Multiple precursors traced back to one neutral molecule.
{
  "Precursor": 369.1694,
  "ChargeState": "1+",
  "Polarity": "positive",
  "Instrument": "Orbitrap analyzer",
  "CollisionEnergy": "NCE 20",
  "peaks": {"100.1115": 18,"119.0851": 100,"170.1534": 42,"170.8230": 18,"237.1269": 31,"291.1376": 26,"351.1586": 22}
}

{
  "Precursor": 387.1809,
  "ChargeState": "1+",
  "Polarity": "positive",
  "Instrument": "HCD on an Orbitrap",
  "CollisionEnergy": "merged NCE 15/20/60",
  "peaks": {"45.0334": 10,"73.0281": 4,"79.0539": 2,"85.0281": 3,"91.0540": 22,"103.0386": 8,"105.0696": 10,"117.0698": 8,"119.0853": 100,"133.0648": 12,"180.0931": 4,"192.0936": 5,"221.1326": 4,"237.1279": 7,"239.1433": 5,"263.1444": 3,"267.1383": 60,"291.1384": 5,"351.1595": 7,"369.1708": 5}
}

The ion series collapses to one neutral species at 386.1727 from 369.1694 as [M+H-H2O]+, 386.1736 from 387.1809 as [M+H]+.
Chemical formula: C22H26O6
Fragment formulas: from the [M+H]+ precursor, 267.1383 C18H19O2+, 133.0648 C9H9O+, 119.0853 C9H11+, 105.0696 C8H9+, 91.0540 C7H7+
What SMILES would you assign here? CCc1ccc(Cc2ccc3c(c2)C2(OC3)OC(CO)C(O)C(O)C2O)cc1
Identity: Tofogliflozin
